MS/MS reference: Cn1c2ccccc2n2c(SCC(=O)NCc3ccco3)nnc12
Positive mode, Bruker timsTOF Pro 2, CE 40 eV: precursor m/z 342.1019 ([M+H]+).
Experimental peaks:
[81.0345,397] [C5H5O+] / [119.0613,29] / [131.0606,87] / [146.0720,121] / [175.0329,999] / [189.0356,43] / [203.0397,81] [C9H7N4S+] / [204.0463,60] / [217.0547,45] [C10H9N4S+] / [245.0494,135] [C11H9N4OS+]
